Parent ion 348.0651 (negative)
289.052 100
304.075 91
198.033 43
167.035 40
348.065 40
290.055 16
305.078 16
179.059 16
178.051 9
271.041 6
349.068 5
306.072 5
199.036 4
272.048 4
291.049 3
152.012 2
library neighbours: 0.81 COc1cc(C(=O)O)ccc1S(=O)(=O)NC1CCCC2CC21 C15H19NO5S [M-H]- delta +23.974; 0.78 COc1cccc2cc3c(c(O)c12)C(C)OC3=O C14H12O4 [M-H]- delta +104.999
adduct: [M-H]-
neutral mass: 349.0717
formula: C17H16ClNO5
precursor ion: C17H15ClNO5-
fragments: 304.075 C16H15ClNO3-, 289.052 C15H12ClNO3-, 198.033 C9H9ClNO2-, 179.059 C9H9NO3-, 178.051 C9H8NO3-
smiles: COc1ccc(O)c(C(=O)N(CC(=O)O)Cc2ccc(Cl)cc2)c1
name: 2-{N-[(4-chlorophenyl)methyl]-1-(2-hydroxy-5-methoxyphenyl)formamido}acetic acid
instrument: Bruker timsTOF Pro 2
collision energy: 20 eV
ccs: 182.2
